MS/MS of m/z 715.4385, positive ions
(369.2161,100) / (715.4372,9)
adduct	[2M+Na]+
formula	C20H30N2O3
instrument	Bruker timsTOF Pro 2
collision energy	20 eV
ccs	283.9
